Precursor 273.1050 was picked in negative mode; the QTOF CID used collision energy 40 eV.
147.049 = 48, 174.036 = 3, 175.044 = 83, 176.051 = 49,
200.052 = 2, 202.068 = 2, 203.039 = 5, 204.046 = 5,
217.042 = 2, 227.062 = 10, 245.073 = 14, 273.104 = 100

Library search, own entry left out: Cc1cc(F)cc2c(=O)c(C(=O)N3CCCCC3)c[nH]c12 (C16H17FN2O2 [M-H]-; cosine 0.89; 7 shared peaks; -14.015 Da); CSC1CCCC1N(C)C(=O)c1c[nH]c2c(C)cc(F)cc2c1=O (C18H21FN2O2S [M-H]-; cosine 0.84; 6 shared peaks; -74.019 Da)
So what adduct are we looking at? [M-H]-
Which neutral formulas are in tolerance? C16H19O2P (0.0 ppm), C15H15FN2O2 (+1.9 ppm), C13H20FO3P (-4.1 ppm), C15H18N2OS (-6.2 ppm); 25 CHNOPSFCl formulas within 10 ppm
Which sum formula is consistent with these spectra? C15H15FN2O2
Write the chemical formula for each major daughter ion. 176.051 C10H7FNO-, 175.044 C10H6FNO-, 147.049 C9H6FN-
Name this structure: 6-fluoro-8-methyl-3-(pyrrolidine-1-carbonyl)-1,4-dihydroquinolin-4-one
Proposed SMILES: [nH]1cc(C(=O)N2CCCC2)c(=O)c2cc(F)cc(C)c12
